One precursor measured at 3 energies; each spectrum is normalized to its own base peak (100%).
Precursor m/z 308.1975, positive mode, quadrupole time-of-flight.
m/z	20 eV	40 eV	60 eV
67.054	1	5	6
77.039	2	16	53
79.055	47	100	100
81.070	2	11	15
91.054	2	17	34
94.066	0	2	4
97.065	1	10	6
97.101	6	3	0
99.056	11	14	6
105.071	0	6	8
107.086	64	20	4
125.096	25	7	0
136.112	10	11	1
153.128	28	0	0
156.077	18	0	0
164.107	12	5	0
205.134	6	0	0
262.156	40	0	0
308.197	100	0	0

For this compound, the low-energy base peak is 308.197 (C16H26N3O3+) and the high-energy base peak is 79.055 (C6H7+).
ADDUCT	[M+H]+
FORMULA	C16H25N3O3
SMILES	CCOC1CC(NCC(=O)Nc2cc(C)on2)C12CCCC2
